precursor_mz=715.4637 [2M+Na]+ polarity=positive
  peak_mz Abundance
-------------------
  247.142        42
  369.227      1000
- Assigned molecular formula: C19H30N4O2
- Structure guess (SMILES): Cc1ccc(N(C)C(=O)CC2CCCN(C(=O)NCC(C)C)C2)nc1
- Any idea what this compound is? 3-{[methyl(5-methylpyridin-2-yl)carbamoyl]methyl}-N-(2-methylpropyl)piperidine-1-carboxamide
- Instrument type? Bruker timsTOF Pro 2
- Which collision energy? 20/40/60 eV combined
- Collision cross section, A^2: 278.4
